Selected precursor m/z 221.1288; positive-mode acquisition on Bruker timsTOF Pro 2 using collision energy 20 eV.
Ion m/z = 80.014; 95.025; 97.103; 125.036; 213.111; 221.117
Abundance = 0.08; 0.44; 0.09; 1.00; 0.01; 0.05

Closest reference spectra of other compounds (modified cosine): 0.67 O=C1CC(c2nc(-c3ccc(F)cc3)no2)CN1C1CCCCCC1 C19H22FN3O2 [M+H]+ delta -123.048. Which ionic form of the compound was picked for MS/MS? [M+H-CH3OH]+. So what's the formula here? C13H20N2O3. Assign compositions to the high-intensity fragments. 125.036 C5H5N2O2+, 97.103 C7H13+, 95.025 C4H3N2O+, 80.014 C4H2NO+. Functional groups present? amide, methoxy. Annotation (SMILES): COCc1nocc1C(=O)NC1CCC(C)CC1. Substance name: 3-(methoxymethyl)-N-[(1r,4r)-4-methylcyclohexyl]-1,2-oxazole-4-carboxamide.
